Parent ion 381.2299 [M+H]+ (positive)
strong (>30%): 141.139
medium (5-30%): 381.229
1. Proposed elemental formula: C22H28N4O2
2. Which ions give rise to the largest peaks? 141.139 C8H17N2+
3. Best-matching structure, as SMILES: C(c1ccc(CNC(=O)N2CCN3CCCCC3C2)cc1)n1ccccc1=O
4. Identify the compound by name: N-({4-[(2-oxo-1,2-dihydropyridin-1-yl)methyl]phenyl}methyl)-octahydro-1H-pyrido[1,2-a]pyrazine-2-carboxamide
5. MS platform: Bruker timsTOF Pro 2
6. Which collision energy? 20 eV
7. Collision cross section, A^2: 183.5
